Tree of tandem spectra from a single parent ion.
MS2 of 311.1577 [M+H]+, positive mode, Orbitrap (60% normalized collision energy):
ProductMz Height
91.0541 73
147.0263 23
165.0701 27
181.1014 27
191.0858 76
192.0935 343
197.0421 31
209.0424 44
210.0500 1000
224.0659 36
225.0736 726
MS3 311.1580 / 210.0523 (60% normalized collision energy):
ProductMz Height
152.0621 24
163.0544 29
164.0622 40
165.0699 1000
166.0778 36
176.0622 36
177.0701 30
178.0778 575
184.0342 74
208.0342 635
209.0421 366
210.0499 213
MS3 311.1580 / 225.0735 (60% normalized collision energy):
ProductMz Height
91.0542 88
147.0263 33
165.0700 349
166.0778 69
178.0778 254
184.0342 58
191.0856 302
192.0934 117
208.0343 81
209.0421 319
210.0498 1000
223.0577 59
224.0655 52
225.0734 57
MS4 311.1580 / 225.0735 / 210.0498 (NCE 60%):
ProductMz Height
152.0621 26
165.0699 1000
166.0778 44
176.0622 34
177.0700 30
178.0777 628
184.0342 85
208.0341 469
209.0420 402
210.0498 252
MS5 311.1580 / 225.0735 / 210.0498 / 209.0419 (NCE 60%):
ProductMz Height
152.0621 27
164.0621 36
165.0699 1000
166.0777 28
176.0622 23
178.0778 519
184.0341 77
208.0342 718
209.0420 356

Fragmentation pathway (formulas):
C19H23N2S+, minus C4H10N2 gives C15H13S+, minus CH3 gives C14H10S+, minus H gives C14H9S+
Question: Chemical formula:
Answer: C19H22N2S
Question: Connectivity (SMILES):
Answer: C1(N2CCNCC2)Cc2ccccc2Sc2c(C)cccc21
